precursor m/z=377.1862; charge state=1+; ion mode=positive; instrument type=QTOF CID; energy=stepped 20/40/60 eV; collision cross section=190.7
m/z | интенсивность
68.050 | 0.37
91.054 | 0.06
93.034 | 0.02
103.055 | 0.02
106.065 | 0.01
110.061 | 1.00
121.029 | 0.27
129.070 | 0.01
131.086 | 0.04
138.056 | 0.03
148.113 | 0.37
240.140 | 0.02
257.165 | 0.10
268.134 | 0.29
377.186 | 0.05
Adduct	[M+H]+
Formula	C23H24N2O3
Smiles	Cc1noc(C)c1COc1ccccc1C(=O)NCC1(c2ccccc2)CC1
